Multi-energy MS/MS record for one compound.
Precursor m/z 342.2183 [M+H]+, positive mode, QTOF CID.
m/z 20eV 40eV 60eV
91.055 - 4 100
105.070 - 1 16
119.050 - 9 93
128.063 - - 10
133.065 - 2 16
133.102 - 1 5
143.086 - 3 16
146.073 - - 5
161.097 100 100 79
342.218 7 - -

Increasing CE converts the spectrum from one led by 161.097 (C11H13O+) to one led by 91.055 (C7H7+).
fragments	161.097 C11H13O+, 143.086 C11H11+, 133.065 C9H9O+, 119.050 C8H7O+, 105.070 C8H9+, 91.055 C7H7+
formula	C20H27N3O2
smiles	CCn1ccnc1C1OCCC1NCc1ccc2c(c1)CC(C)(C)O2
